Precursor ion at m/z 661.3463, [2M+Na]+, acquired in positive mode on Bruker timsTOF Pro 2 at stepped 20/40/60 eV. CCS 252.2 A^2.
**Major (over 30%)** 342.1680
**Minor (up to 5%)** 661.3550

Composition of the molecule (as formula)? C18H25NO4.
